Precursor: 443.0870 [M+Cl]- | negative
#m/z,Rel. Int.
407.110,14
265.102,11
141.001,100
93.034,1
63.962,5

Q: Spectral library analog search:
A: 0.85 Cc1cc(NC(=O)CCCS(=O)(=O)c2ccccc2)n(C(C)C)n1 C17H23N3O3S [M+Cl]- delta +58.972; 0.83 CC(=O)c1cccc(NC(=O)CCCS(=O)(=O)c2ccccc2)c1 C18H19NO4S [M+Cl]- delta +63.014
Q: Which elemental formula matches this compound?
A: C19H24N2O4S2
Q: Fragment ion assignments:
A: 407.110 C19H23N2O4S2-, 265.102 C13H17N2O2S-, 141.001 C6H5O2S-, 63.962 O2S-
Q: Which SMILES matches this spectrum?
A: CC(C)CS(=O)(=O)Nc1ccc2c(c1)CCCN2S(=O)(=O)c1ccccc1
Q: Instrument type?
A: Orbitrap ID-X
Q: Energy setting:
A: stepped or merged NCE 15/20/60
